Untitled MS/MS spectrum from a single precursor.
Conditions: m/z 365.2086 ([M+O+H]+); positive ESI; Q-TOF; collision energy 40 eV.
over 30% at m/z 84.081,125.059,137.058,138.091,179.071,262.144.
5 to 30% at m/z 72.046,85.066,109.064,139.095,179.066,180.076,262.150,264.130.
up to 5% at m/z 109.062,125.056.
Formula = C19H28N2O4
Smiles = COc1cccc(OCCC(=O)NC2CCCC2N2CCC(O)C2)c1
